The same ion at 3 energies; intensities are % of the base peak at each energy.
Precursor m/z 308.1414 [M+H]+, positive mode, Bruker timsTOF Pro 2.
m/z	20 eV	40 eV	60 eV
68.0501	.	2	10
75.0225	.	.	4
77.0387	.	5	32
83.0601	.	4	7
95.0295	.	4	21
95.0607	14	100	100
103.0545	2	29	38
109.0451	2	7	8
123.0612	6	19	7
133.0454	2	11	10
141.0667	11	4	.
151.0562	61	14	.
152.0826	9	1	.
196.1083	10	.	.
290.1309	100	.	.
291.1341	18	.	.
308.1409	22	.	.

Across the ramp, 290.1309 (C15H17FN3O2+) is the base peak at the low end and 95.0607 (C5H7N2+) at the high end.
{"fragments": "290.1309 C15H17FN3O2+, 151.0562 C9H8FO+, 133.0454 C9H6F+, 123.0612 C8H8F+, 103.0545 C8H7+, 95.0607 C5H7N2+, 95.0295 C6H4F+, 77.0387 C6H5+", "formula": "C15H18FN3O3", "smiles": "Cc1cnn(CC(=O)NCC(O)COc2ccc(F)cc2)c1"}
